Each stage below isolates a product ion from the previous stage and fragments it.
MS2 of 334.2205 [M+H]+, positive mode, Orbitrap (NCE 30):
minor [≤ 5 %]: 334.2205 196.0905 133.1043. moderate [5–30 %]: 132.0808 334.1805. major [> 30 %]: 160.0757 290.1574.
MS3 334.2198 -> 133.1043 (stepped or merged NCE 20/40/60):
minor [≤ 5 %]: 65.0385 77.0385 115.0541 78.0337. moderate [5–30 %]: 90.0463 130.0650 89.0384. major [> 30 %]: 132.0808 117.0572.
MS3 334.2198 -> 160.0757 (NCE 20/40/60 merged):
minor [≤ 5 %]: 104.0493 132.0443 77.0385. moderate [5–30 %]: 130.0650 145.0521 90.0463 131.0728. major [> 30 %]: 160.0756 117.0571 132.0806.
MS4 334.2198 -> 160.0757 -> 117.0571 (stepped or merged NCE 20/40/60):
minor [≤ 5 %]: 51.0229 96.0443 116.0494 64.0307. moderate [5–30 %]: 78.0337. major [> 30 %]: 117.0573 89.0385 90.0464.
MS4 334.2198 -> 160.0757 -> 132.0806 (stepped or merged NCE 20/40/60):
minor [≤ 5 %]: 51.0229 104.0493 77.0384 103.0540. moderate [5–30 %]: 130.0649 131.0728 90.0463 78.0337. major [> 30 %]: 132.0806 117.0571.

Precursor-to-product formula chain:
C19H32NO2Si+ -(C13H15NO)-> C6H17OSi+
C19H32NO2Si+ -(C9H22OSi)-> C10H10NO+ -(C2H3O)-> C8H7N+
C19H32NO2Si+ -(C9H22OSi)-> C10H10NO+ -(CO)-> C9H10N+
1. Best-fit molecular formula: C19H31NO2Si
2. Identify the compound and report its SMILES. CC(C)[Si](OC1CCCC(=O)c2cccnc21)(C(C)C)C(C)C
